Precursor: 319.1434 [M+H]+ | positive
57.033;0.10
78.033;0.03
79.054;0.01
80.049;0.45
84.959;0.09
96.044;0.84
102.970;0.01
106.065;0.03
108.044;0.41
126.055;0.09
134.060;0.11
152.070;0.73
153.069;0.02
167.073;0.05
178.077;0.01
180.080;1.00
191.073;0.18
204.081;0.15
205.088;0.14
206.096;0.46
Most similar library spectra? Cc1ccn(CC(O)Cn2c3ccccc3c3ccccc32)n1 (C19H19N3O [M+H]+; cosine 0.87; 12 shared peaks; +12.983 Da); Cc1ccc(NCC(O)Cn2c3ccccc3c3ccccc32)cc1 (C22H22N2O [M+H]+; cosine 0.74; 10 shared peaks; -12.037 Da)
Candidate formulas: C10H16F2N8O2 (-1.0 ppm), C11H24ClFN2O5 (+1.1 ppm), C20H18N2O2 (-2.2 ppm), C13H23FN4S2 (+4.1 ppm), C13H18N8S (-4.4 ppm); 20 CHNOPSFCl formulas within 5 ppm
What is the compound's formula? C20H18N2O2
Main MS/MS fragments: 180.080 C13H10N+, 152.070 C8H10NO2+, 96.044 C5H6NO+
Which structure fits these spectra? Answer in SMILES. OC(COc1ccccn1)Cn1c2ccccc2c2ccccc21
Which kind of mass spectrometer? Orbitrap ID-X
Collision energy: NCE 60%
